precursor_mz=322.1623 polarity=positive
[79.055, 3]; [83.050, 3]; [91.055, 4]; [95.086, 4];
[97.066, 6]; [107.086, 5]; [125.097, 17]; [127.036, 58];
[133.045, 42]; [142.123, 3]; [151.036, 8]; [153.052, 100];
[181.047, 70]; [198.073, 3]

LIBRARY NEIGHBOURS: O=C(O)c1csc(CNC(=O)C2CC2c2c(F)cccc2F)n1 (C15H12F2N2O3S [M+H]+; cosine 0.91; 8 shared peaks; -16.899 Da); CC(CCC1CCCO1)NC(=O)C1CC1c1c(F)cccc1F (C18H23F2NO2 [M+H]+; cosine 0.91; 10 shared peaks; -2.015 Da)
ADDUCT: [M+H]+
FORMULA: C18H21F2NO2
DIAGNOSTIC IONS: 91.055 = benzyl/tropylium
SMILES: CC1(C)C(NC(=O)C2CC2c2c(F)cccc2F)C2CCOC21
NAME: 2-(2,6-difluorophenyl)-N-{7,7-dimethyl-2-oxabicyclo[3.2.0]heptan-6-yl}cyclopropane-1-carboxamide
INSTRUMENT: Bruker timsTOF Pro 2
COLLISION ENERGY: 40 eV
CCS: 172.9
